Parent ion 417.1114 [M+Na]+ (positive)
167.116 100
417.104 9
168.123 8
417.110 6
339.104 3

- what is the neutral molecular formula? C18H23ClN4O2S
- What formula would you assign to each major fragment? 168.123 C7H17N2NaO+, 167.116 C7H16N2NaO+
- Annotated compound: N-{5-[(2-chlorophenyl)methyl]-1,3-thiazol-2-yl}-2-[(dimethylamino)methyl]morpholine-4-carboxamide
- Compound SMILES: CN(C)CC1CN(C(=O)Nc2ncc(Cc3ccccc3Cl)s2)CCO1
- Instrument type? Bruker timsTOF Pro 2
- Energy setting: 20 eV
- CCS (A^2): 201.8
